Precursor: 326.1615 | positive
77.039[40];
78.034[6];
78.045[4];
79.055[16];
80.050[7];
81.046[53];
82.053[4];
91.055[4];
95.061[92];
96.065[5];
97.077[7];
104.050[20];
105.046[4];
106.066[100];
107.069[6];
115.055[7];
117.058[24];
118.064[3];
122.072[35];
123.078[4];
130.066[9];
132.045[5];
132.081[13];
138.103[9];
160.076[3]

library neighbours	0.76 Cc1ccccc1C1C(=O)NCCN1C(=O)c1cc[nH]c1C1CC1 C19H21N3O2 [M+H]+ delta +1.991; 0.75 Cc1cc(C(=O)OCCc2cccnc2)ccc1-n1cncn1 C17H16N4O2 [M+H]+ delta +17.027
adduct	[M+H]+
candidate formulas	C17H19N5O2 (+1.1 ppm), C12H20ClN9 (+3.7 ppm), C11H24ClN5O4 (+7.8 ppm); 30 CHNOPSFCl formulas within 10 ppm
formula	C17H19N5O2
smiles	CNc1nc(C)cc(C(=O)NC2CCN(c3ccccc3)C2=O)n1
instrument	Bruker timsTOF Pro 2
collision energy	60 eV
ccs	190.3
